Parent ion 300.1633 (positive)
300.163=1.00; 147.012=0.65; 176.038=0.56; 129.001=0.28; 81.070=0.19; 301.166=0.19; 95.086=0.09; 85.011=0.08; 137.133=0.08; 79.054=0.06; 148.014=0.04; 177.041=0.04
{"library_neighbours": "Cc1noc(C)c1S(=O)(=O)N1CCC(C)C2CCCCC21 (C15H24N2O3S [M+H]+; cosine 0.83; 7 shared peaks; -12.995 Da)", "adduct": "[M+H]+", "neutral_mass": "299.1555", "formula": "C15H25NO3S", "fragments": "176.038 C6H10NO3S+; 147.012 C5H7O3S+; 137.133 C10H17+; 129.001 C5H5O2S+; 95.086 C7H11+; 81.070 C6H9+; 79.054 C6H7+", "smiles": "N1(C(=O)C2CCS(=O)(=O)C2)CC2(C)CCC(C2)C1(C)C", "instrument": "Bruker timsTOF Pro 2", "collision_energy": "20/40/60 eV combined", "ccs": "166.4"}
